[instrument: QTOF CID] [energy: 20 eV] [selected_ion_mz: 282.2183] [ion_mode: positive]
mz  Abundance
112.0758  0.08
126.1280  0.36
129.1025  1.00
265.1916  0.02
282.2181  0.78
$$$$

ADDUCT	[M+H]+
FORMULA	C15H27N3O2
SMILES	NC(=O)C1CCN(C(=O)C(N)CC2CCCCC2)CC1
NAME	1-(2-amino-3-cyclohexylpropanoyl)piperidine-4-carboxamide
